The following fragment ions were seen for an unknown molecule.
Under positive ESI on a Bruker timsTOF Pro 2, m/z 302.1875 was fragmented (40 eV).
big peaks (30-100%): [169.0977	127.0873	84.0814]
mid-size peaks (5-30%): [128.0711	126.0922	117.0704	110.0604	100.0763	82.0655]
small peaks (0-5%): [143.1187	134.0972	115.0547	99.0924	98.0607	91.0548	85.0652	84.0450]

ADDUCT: [M+H]+
FORMULA: C17H23N3O2
SMILES: CC(=O)NC1CCCN(C(=O)NC2CC2c2ccccc2)C1
